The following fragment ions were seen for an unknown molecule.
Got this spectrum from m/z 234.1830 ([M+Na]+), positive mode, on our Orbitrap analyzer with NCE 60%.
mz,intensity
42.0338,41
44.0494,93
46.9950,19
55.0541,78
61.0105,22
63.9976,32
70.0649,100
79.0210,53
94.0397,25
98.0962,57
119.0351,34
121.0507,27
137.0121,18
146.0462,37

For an [M+Na]+ ion, the uncharged species has mass 234.1830 - 22.9892 = 211.1938 Da.
C13H25NO is the only composition matching at 5 ppm (delta +0.8 ppm, RDBE 2).
Fragment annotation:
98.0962 C6H12N+, loss of C7H13NaO
70.0649 C4H8N+, loss of C9H17NaO
55.0541 C4H7+, loss of C9H18NNaO
44.0494 C2H6N+, loss of C11H19NaO
42.0338 C2H4N+, loss of C11H21NaO
Everything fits Ethyl menthane carboxamide, C13H25NO, SMILES CCNC(=O)C1CC(C)CCC1C(C)C.
